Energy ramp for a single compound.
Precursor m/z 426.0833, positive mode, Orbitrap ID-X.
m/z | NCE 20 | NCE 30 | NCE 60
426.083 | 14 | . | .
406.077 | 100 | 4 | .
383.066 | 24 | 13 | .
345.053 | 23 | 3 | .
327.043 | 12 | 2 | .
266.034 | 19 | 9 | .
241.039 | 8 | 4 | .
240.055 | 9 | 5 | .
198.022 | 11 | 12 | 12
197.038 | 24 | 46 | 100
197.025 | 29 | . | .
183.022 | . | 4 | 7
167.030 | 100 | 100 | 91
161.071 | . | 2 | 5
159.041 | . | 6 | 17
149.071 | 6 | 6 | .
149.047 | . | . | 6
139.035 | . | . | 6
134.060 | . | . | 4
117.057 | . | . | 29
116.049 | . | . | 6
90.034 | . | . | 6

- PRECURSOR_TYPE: [M+H]+
- Which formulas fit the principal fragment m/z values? 406.077 C17H14F2N5O3S+, 266.034 C9H8N5O3S+, 198.022 C8H8NO3S+, 167.030 C9H5F2O+, 159.041 C8H6F3+
- What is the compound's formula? C17H14F3N5O3S
- Please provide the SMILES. Cn1nnnc1-c1cccc(S(=O)(=O)NC(=O)Cc2ccc(C(F)(F)F)cc2)c1
